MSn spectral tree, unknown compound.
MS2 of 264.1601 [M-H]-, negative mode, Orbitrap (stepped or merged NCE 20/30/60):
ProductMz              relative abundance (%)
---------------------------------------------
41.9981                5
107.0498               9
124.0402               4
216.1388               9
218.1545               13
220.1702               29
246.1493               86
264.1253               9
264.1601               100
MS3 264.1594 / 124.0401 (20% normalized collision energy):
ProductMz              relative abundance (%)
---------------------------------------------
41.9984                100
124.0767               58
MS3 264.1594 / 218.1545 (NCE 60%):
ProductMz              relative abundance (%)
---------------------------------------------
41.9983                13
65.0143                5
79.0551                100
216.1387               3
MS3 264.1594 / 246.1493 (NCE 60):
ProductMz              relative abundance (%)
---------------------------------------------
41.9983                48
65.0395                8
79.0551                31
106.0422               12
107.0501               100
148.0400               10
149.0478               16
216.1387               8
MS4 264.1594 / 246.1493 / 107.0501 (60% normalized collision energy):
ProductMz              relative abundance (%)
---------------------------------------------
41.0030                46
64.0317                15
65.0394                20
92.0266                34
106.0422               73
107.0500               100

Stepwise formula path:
C15H22NO3-, minus C9H16O gives C6H6NO2-
C15H22NO3-, minus CH2O2 gives C14H20NO-
C15H22NO3-, minus H2O gives C15H20NO2-, minus C8H13NO gives C7H7O-
- Formula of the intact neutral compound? C15H23NO3
- Give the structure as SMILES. CC1CCC(NC(=O)C2CC=CCC2C(=O)O)CC1
